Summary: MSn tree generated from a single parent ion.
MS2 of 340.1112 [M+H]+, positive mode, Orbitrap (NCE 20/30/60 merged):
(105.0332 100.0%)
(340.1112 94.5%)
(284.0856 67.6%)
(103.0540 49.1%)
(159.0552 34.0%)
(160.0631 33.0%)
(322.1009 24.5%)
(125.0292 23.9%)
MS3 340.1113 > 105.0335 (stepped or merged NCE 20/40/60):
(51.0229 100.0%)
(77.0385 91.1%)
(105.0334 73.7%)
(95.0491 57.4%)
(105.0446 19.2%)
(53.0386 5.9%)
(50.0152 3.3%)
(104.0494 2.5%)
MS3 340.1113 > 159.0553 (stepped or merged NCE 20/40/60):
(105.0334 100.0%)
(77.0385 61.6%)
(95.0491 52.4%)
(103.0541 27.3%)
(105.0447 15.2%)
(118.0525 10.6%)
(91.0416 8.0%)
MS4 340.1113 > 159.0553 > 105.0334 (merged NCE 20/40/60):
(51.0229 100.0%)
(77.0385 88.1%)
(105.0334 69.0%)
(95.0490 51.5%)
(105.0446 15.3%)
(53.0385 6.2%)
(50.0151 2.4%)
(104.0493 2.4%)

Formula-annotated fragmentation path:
C18H18N3O2S+ -(C11H13N3OS)-> C7H5O+
C18H18N3O2S+ -(C9H11NOS)-> C9H7N2O+ -(C2H2N2)-> C7H5O+
Predicted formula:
C18H17N3O2S
Deduced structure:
CCC(=O)Nc1ccc(SCc2nnc(-c3ccccc3)o2)cc1
Can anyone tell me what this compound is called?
N-(4-{[(5-PHENYL-1,3,4-OXADIAZOL-2-YL)METHYL]SULFANYL}PHENYL)PROPANAMIDE
